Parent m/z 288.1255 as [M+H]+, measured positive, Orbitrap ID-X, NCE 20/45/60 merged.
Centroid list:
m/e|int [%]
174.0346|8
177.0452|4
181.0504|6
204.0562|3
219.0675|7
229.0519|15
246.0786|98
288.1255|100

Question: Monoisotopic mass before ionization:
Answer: 287.1182
Question: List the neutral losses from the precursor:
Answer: C3H6 (propene) to 246.0786
Question: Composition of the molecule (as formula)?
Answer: C14H14FN5O
Question: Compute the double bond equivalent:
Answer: 10
Question: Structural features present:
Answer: aniline nitrogen; benzene ring; pyrazole; pyrimidine; aryl fluoride
Question: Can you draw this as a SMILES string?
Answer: CC(C)Oc1ccc(-c2[nH]nc3ncnc(N)c23)cc1F
